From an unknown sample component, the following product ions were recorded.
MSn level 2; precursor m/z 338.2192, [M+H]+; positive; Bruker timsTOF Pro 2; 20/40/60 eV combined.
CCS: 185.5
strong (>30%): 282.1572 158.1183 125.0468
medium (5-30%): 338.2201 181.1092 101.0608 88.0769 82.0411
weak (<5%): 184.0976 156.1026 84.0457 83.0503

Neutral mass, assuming [M+H]+: 338.2192 - 1.0073 = 337.2119 Da.
Of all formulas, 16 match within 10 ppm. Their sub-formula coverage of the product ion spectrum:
C16H27N5O3 +1.6 ppm, 100%
C13H28FN5O4 -1.8 ppm, 100%
C14H32N3O4P -3.3 ppm, 98%
C10H28N9O2P +4.6 ppm, 93%
Rather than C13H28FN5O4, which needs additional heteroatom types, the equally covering C16H27N5O3 is selected (+1.6 ppm, RDBE 6).
Fragment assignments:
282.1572 C12H20N5O3+, loss of butene (C4H8)
181.1092 C8H13N4O+, loss of C8H15NO2
158.1183 C8H16NO2+, loss of C8H12N4O
125.0468 C4H5N4O+, loss of C12H23NO2
82.0411 C3H4N3+, loss of C13H24N2O3
Cleavage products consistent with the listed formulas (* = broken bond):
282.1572 *n1ncnc1CNC(=O)N1CC(C)OC2(CCOC2)C1
181.1092 *C(=O)NCc1ncnn1C(C)(C)C
158.1183 *N1CC(C)OC2(CCOC2)C1
125.0468 *C(=O)NCc1ncnn1*
Correct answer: CC1CN(C(=O)NCc2ncnn2C(C)(C)C)CC2(CCOC2)O1 with formula C16H27N5O3
